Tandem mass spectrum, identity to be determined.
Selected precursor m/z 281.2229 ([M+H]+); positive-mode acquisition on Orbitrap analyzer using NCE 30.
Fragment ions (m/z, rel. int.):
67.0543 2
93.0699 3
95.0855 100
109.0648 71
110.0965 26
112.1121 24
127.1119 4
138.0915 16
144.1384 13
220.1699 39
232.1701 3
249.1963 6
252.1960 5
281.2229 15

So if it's [M+H]+, the molecule itself is 281.2229 - 1.0073 = 280.2156 Da.
How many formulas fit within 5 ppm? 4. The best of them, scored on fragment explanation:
C9H28N8S -0.5 ppm, 8%
C16H28N2O2 +1.9 ppm, 99%
C11H29ClN6 +5.0 ppm, 13%
m/z 109.0648 is explained by C16H28N2O2 as C7H9O+; no subformula of C11H29ClN6 matches it.
The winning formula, C16H28N2O2, shows a +1.9 ppm deviation and RDBE 4.
Consistent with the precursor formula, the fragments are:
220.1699 C14H22NO+, loss of C2H7NO
112.1121 C7H14N+, loss of C9H15NO2
110.0965 C7H12N+, loss of C9H17NO2
109.0648 C7H9O+, loss of C9H20N2O
95.0855 C7H11+, loss of C9H18N2O2
Cleavage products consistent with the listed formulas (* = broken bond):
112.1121 *C1NCC12CCCC2
110.0965 *C1NCC12CCCC2
95.0855 *CC1CCC(*)CC1
Correct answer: COC1CCC(CNC(=O)C2NCC23CCCC3)CC1 with formula C16H28N2O2
